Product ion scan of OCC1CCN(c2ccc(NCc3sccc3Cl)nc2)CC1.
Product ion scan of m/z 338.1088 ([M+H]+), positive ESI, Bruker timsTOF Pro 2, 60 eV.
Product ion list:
mz[107.061]=9 "C6H7N2+", mz[108.058]=21, mz[120.056]=47 "C6H6N3+", mz[121.064]=25
mz[122.072]=54 "C6H8N3+", mz[130.972]=26 "C5H4ClS+", mz[136.087]=12 "C7H10N3+", mz[148.088]=17 "C8H10N3+"
mz[160.088]=12, mz[176.119]=13 "C10H14N3+", mz[188.118]=29 "C11H14N3+", mz[206.129]=100 "C11H16N3O+"
